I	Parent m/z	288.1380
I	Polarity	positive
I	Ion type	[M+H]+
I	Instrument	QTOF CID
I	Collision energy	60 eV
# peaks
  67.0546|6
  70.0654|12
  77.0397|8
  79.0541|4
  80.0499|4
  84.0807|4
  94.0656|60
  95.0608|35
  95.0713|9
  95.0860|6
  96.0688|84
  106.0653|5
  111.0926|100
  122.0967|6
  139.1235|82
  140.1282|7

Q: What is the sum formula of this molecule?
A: C12H21N3O3S
Q: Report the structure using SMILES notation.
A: CC(NS(C)(=O)=O)c1nc(C(C)(C)C2CCC2)no1
Q: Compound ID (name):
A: N-{1-[3-(2-cyclobutylpropan-2-yl)-1,2,4-oxadiazol-5-yl]ethyl}methanesulfonamide
